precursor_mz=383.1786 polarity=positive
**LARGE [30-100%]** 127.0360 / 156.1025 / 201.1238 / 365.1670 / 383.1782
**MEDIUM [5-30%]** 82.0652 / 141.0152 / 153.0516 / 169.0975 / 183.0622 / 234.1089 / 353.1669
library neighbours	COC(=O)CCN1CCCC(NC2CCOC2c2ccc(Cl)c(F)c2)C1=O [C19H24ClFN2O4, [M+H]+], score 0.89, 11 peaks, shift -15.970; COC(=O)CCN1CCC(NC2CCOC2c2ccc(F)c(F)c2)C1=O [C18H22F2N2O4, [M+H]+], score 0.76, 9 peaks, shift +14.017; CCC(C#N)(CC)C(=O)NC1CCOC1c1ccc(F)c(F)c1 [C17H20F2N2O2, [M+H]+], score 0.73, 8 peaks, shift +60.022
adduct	[M+H]+
formula	C19H24F2N2O4
fragments	365.1670 C19H23F2N2O3+, 156.1025 C8H14NO2+, 127.0360 C7H5F2+
groups	ester, lactam, methoxy, secondary amine, benzene ring, aryl fluoride
smiles	Fc1cc(C2OCCC2NC2CCCN(CCC(=O)OC)C2=O)ccc1F
instrument	Bruker timsTOF Pro 2
collision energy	20/40/60 eV combined
ccs	185.3
